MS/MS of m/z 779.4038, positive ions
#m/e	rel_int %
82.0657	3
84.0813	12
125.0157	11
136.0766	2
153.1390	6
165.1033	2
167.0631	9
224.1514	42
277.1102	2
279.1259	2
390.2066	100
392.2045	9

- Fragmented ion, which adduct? [2M+H]+
- Which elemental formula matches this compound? C20H28ClN5O
- Canonical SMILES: Cc1c(C(=O)N(C)C(c2ccccc2Cl)C(C)C)nnn1C1CCNCC1
- Instrument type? Bruker timsTOF Pro 2
- Collision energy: 20/40/60 eV combined
- CCS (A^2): 285.0
